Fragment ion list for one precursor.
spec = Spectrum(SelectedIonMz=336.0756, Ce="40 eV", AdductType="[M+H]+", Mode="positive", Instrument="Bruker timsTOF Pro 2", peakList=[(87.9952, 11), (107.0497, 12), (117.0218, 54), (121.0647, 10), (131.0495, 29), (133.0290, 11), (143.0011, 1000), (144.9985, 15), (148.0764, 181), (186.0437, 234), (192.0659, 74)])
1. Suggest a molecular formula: C15H14ClN3O4
2. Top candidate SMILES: Cn1ncc(Cl)c1C(=O)N1CCOc2ccccc2C1C(=O)O
